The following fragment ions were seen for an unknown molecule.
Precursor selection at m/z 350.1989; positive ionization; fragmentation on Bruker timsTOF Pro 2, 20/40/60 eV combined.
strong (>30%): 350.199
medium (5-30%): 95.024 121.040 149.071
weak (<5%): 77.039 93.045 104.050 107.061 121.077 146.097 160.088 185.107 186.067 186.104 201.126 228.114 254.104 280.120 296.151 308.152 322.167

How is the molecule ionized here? [M+H]+. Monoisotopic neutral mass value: 349.1903. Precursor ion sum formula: C20H24N5O+. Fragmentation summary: 322.167 C18H20N5O+; 228.114 C13H14N3O+; 186.104 C11H12N3+; 185.107 C12H13N2+; 149.071 C8H9N2O+; 121.040 C6H5N2O+; 104.050 C7H6N+; 95.024 C4H3N2O+. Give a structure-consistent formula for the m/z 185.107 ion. C12H13N2+. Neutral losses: C2H4 (ethylene) to 322.167. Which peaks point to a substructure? 77.039 = phenyl. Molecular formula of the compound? C20H23N5O. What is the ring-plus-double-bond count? 12. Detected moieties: amide, benzene ring, pyrazole. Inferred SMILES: CC(C)c1c(NC(=O)c2ccnn2C2CCC2)cnn1-c1ccccc1.
